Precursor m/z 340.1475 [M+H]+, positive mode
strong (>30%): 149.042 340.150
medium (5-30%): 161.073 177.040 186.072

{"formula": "C19H21N3OS", "fragments": "177.040 C10H9OS+; 149.042 C9H9S+", "rdbe": "11", "smiles": "O=C(C1CCSc2ccccc21)N1CCC(c2ccncn2)CC1", "name": "4-[1-(3,4-dihydro-2H-1-benzothiopyran-4-carbonyl)piperidin-4-yl]pyrimidine", "instrument": "Bruker timsTOF Pro 2", "collision_energy": "20 eV", "ccs": "180.7"}
